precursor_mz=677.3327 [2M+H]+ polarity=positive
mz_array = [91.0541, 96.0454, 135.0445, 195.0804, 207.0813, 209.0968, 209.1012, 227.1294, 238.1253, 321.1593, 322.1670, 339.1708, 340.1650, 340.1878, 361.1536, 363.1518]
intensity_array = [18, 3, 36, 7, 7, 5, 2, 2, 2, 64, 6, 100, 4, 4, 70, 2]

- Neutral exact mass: 338.1630
- Molecular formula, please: C20H22N2O3
- Precursor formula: C40H45N4O6+
- Which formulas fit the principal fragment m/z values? 339.1708 C20H23N2O3+, 321.1593 C20H21N2O2+, 135.0445 C8H7O2+, 91.0541 C7H7+
- Hallmark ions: 91.0541 = benzyl/tropylium
- What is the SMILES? O=C(NCC1CC(=O)N(Cc2ccccc2)C1)c1cccc(CO)c1
- Exam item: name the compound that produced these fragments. N-[(1-benzyl-5-oxopyrrolidin-3-yl)methyl]-3-(hydroxymethyl)benzamide
- MS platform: Bruker timsTOF Pro 2
- Collision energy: stepped 20/40/60 eV
- Collision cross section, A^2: 253.5
